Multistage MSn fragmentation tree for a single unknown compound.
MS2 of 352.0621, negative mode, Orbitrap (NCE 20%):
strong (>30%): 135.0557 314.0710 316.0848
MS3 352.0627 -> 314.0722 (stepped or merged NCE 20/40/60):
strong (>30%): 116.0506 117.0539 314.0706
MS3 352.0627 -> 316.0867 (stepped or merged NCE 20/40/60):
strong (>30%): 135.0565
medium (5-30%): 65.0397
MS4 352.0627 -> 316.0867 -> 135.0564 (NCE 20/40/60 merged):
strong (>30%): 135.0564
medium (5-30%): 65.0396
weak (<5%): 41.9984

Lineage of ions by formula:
C16H16Cl2N3O2- -(ClH3)-> C16H13ClN3O2-
C16H16Cl2N3O2- -(ClH)-> C16H15ClN3O2- -(C9H8ClNO)-> C7H7N2O-
{"adduct": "[M+Cl]-", "formula": "C16H16ClN3O2", "smiles": "c1(Cl)ccc(C(=O)NCCn2cnc(C3CC3)cc2=O)cc1"}
